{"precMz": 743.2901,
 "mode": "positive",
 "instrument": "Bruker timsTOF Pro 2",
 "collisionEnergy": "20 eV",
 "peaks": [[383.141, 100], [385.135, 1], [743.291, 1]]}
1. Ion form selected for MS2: [2M+Na]+
2. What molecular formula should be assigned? C19H24N2O3S
